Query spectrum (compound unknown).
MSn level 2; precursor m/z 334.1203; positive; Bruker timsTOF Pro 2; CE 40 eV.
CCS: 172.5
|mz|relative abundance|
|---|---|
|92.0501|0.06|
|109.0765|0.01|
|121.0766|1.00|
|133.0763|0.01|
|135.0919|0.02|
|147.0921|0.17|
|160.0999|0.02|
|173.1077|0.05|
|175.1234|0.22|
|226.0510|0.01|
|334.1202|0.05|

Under [M+H]+, neutral M equals 334.1203 - 1.0073 = 333.1130 Da.
10 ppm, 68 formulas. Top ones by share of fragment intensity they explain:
C17H20NO4P +0.1 ppm, 100%
C16H16FN3O4 +1.6 ppm, 100%
C14H18F3N3OS +2.3 ppm, 100%
C19H15N3O3 +5.0 ppm, 100%
Fragment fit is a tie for C14H18F3N3OS and C19H15N3O3. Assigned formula C14H18F3N3OS (+2.3 ppm, RDBE 6).
Fragment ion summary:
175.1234 C11H15N2+, loss of C3H4F3NOS
173.1077 C11H13N2+, loss of C3H6F3NOS
147.0921 C9H11N2+, loss of C5H8F3NOS
Fragment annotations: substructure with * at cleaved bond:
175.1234 *C1CCN(c2cccc(C)n2)CC1
173.1077 *C1CCN(c2cccc(C)n2)CC1
Identification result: N-[1-(6-methylpyridin-2-yl)piperidin-4-yl]-2-[(trifluoromethyl)sulfanyl]acetamide (C14H18F3N3OS) with SMILES FC(F)(F)SCC(=O)NC1CCN(c2cccc(C)n2)CC1.
